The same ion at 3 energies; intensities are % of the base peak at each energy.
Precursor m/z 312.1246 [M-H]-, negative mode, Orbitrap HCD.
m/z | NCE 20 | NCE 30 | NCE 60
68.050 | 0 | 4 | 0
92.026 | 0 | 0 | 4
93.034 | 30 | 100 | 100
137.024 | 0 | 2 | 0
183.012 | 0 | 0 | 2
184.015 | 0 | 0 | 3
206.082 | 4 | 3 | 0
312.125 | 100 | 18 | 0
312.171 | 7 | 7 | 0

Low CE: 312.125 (C18H18NO4-) most intense. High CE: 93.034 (C6H5O-) most intense.
What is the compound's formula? C18H19NO4. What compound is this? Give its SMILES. O=C(O)c1cccc(OCCN2CCOc3ccccc3C2)c1.
